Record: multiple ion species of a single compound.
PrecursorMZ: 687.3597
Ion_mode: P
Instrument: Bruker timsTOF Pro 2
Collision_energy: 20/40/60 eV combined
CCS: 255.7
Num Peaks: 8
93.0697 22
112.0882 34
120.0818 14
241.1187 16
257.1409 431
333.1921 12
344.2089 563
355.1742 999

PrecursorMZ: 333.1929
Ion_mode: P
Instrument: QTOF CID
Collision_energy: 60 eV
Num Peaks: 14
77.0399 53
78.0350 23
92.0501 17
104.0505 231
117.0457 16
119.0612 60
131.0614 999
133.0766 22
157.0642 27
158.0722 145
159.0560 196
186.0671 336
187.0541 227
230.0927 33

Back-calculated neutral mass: 332.1852 from 687.3597 as [2M+Na]+; 332.1856 from 333.1929 as [M+H]+.
Q: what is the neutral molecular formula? C17H24N4O3
Peak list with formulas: from the [2M+Na]+ precursor, 355.1742 C17H24N4NaO3+; 257.1409 C14H17N4O+
Structure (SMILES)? c1cnc(C)cc1-c1nc(C(=O)N(CCOC)CCN(C)C)co1
